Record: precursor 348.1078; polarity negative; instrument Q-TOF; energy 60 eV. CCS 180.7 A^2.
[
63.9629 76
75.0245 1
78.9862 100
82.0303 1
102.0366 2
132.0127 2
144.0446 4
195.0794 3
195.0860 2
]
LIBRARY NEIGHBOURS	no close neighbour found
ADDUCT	[M-H]-
FORMULA	C18H20FNO3S
FRAGMENTS	144.0446 C9H6NO-; 78.9862 CH3O2S-; 63.9629 O2S-
SMILES	CS(=O)(=O)CCC(=O)NC(Cc1ccccc1)c1ccccc1F
